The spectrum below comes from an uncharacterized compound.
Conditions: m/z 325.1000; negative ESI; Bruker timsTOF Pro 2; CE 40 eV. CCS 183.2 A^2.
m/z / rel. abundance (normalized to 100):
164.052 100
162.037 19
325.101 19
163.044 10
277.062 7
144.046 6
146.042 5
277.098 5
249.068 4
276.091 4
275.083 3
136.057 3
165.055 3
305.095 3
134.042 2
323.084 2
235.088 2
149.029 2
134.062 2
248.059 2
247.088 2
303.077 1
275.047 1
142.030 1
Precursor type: [M-H]-
Candidate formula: C18H15FN2O3
Groups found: amide; lactam; benzene ring; aryl fluoride
Which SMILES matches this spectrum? O=C1CCc2cc(C(=O)Nc3ccc4c(c3)COC4)c(F)cc2N1
